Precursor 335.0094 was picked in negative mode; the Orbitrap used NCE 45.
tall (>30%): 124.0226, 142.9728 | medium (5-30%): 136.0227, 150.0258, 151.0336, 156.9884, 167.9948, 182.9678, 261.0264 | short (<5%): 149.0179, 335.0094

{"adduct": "[M-H]-", "formula": "C15H13ClN2OS2", "groups": "amide; nitrile; thioether; benzene ring; thiophene; aryl chloride", "smiles": "Cc1sc(NC(=O)CSc2ccc(Cl)cc2)c(C#N)c1C"}
